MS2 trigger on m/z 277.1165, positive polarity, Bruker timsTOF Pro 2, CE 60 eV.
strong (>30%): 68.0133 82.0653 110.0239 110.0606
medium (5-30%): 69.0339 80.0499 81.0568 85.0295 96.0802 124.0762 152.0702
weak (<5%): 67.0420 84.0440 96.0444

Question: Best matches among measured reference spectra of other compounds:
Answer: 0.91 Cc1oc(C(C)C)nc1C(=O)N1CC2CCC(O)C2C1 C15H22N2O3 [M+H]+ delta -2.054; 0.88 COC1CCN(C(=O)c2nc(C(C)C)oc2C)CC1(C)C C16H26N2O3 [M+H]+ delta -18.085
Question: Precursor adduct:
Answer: [M+H]+
Question: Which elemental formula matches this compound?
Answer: C12H15F3N2O2
Question: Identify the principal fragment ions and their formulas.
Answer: 124.0762 C7H10NO+, 110.0606 C6H8NO+, 110.0239 C5H4NO2+, 82.0653 C5H8N+, 68.0133 C3H2NO+
Question: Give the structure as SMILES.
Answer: FC(F)(F)C1CN(C(=O)c2nc(C(C)C)oc2C)C1
